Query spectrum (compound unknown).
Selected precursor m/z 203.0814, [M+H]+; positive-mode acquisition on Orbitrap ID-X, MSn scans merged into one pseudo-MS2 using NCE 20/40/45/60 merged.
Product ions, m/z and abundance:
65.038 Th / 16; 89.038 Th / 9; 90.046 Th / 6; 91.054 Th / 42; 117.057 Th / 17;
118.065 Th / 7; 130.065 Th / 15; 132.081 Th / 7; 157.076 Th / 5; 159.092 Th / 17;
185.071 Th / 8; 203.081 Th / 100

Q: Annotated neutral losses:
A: CO2 (carbon dioxide) to 159.092
Q: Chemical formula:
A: C11H10N2O2
Q: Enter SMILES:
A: Cc1ccccc1-n1cc(C(=O)O)cn1
